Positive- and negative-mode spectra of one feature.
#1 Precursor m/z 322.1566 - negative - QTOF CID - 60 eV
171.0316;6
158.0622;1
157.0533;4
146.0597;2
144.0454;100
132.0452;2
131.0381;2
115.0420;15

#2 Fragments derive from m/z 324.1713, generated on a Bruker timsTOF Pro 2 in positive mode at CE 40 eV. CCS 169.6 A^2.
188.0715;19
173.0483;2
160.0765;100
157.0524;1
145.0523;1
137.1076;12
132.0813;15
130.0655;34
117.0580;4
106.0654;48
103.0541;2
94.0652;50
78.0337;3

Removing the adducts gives 323.1639 from 322.1566 as [M-H]-, 323.1640 from 324.1713 as [M+H]+.
{"formula": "C19H21N3O2", "fragments": "from the [M-H]- precursor, 171.0316 C10H5NO2-, 157.0533 C10H7NO-, 144.0454 C9H6NO-, 115.0420 C8H5N-", "smiles": "COc1cccc2[nH]cc(CC(=O)N(C)CCc3ccccn3)c12"}
